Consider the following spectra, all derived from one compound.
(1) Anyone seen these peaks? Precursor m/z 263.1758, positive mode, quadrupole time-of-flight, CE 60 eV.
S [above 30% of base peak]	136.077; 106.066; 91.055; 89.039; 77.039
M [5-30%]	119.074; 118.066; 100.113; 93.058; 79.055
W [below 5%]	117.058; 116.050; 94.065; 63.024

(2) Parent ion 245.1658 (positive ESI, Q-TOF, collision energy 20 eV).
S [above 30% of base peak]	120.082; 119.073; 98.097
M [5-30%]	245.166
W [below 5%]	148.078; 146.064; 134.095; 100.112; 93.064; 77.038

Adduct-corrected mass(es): 262.1685 from 263.1758 as [M+H]+, 262.1691 from 245.1658 as [M+H-H2O]+.
Q: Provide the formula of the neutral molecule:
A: C15H22N2O2
Q: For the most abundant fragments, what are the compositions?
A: from the [M+H]+ precursor, 136.077 C8H10NO+, 106.066 C7H8N+, 91.055 C7H7+, 89.039 C7H5+, 77.039 C6H5+
Q: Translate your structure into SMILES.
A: O=C(CNc1cccc(CO)c1)N1CCCCCC1
